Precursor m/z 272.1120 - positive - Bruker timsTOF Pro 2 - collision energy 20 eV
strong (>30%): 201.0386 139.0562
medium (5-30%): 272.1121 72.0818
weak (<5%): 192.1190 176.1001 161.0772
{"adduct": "[M+H]+", "candidate_formulas": "C13H18FNO2S (+1.8 ppm), C12H17NO6 (-3.2 ppm), C8H14ClN9 (-5.0 ppm), C6H15F2N7OS (+7.5 ppm); 18 CHNOPSFCl formulas within 10 ppm", "formula": "C13H18FNO2S", "groups": "sulfone, secondary amine, benzene ring, aryl fluoride", "smiles": "C=C(C)CNC(C)c1ccc(S(C)(=O)=O)c(F)c1", "name": "[1-(3-fluoro-4-methanesulfonylphenyl)ethyl](2-methylprop-2-en-1-yl)amine"}
